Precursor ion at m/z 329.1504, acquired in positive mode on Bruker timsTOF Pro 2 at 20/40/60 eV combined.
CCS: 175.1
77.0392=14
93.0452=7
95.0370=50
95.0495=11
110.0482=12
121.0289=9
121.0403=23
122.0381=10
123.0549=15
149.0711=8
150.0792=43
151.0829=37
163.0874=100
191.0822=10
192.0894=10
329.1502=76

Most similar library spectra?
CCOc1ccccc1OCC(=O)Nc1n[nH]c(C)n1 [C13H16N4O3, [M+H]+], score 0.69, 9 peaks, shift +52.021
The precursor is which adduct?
[M+H]+
Candidate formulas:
C18H20N2O4 (+2.5 ppm), C9H25N6O3PS (-4.6 ppm), C14H26ClFO5 (-6.6 ppm), C12H29N2O2PS2 (+7.1 ppm), C16H19F3N2O2 (+9.9 ppm); 51 CHNOPSFCl formulas within 10 ppm
Identify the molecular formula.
C18H20N2O4
Identify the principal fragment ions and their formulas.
163.0874 C9H11N2O+; 150.0792 C8H10N2O+; 123.0549 C6H7N2O+; 121.0403 C6H5N2O+; 95.0370 C5H5NO+
What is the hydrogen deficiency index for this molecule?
10
Structural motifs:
amide, benzene ring, pyridine
Deduced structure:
CCOc1ccccc1OCC(=O)N1CC(C)Oc2ncccc21
